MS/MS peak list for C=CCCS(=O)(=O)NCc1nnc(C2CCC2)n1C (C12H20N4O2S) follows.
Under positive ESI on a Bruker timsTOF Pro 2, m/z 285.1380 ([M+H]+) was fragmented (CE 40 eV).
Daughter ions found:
122.0722:100 [C6H8N3+] 110.0724:63 [C5H8N3+] 137.0834:60 [C6H9N4+] 257.1071:47 [C10H17N4O2S+] 123.0684:40 139.0986:33 [C6H11N4+] 150.1034:19 [C8H12N3+] 165.1146:18 [C8H13N4+] 151.0993:14 [C7H11N4+] 138.1036:10 [C7H12N3+] 167.0393:9 [C6H7N4S+] 167.1301:7 [C8H15N4+]
CCS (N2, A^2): 166.8
